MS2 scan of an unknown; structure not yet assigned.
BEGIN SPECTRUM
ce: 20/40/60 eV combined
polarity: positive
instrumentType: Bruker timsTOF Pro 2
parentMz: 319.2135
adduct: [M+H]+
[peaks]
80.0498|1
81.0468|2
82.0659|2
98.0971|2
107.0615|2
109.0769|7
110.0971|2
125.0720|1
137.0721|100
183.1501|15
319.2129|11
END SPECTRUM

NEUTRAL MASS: 318.2056
FORMULA: C17H26N4O2
RDBE: 7
SMILES: O=C1CCCN1C1CCCN(Cc2cnc3n2CCOC3)CC1
